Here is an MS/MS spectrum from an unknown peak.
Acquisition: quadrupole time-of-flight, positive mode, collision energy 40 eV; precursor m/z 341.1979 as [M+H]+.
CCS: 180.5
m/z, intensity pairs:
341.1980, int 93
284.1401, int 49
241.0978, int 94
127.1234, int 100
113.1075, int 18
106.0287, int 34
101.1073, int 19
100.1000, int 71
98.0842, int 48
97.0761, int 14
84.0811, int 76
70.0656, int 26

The [M+H]+ assignment implies a neutral mass of 341.1979 - 1.0073 = 340.1906 Da.
The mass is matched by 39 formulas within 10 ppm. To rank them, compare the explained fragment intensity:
C12H24N10S 0.0 ppm, 100%
C19H24N4O2 +2.1 ppm, 100%
C16H28ClF3N2 +3.9 ppm, 100%
C14H25ClN8 +4.6 ppm, 100%
The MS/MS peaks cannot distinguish C19H24N4O2 from C12H24N10S. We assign C19H24N4O2 (+2.1 ppm error, RDBE 10).
Major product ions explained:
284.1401 C16H18N3O2+, loss of C3H7N
241.0978 C14H13N2O2+, loss of C5H12N2
127.1234 C7H15N2+, loss of C12H10N2O2
106.0287 C6H4NO+, loss of C13H21N3O
101.1073 C5H13N2+, loss of C14H12N2O2
100.1000 C5H12N2+, loss of C14H13N2O2
98.0842 C5H10N2+, loss of C14H15N2O2
84.0811 C5H10N+, loss of C14H15N3O2
70.0656 C4H8N+, loss of C15H17N3O2
Substructure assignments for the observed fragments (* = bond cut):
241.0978 *CCOc1ccc(NC(=O)c2ccncc2)cc1
127.1234 *CCN1CCN(C)CC1
106.0287 *C(=O)c1ccncc1
101.1073 *N1CCN(C)CC1
Formula C19H24N4O2 - structure CN1CCN(CCOc2ccc(NC(=O)c3ccncc3)cc2)CC1.
